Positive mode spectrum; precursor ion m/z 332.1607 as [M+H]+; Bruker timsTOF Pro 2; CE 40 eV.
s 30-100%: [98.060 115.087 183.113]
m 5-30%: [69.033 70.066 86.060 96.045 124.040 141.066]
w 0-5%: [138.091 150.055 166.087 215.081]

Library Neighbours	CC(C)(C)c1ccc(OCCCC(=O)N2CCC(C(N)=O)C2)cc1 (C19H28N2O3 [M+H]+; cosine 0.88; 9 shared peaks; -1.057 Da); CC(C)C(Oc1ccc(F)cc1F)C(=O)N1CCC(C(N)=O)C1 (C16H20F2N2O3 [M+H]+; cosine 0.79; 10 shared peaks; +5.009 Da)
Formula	C17H21N3O4
Smiles	COc1cc(C#N)ccc1OCCCC(=O)N1CCC(C(N)=O)C1
